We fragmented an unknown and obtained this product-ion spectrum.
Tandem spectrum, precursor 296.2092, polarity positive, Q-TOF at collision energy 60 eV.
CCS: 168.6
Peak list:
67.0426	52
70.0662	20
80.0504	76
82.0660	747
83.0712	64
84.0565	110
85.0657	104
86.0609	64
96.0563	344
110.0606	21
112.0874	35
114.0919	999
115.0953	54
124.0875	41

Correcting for [M+H]+, the parent compound comes out at 296.2092 - 1.0073 = 295.2019 Da.
Tolerance 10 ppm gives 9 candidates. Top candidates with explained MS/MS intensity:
C11H26FN5O3 -0.2 ppm, 63%
C14H25N5O2 +3.7 ppm, 98%
C9H23F2N9 -8.6 ppm, 74%
C19H25N3 -9.9 ppm, 55%
The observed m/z 85.0657 matches C5H9O+, which is contained in C14H25N5O2 and absent from C9H23F2N9.
C14H25N5O2 explains the most fragment signal, so it is taken as the formula (+3.7 ppm, 5 rings plus double bonds).
MS2 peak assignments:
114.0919 C6H12NO+, loss of C8H14N4O
96.0563 C4H6N3+, loss of C10H20N2O2
85.0657 C5H9O+, loss of C9H17N5O
84.0565 C3H6N3+, loss of C11H20N2O2
82.0660 C5H8N+, loss of C9H18N4O2
Give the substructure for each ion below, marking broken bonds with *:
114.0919 *N1CCCC1(*)COC
84.0565 *c1c(C)nnn1*
Candidate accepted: CCn1nnc(C)c1CN1CCCC1(COC)C(=O)NC, C14H25N5O2.
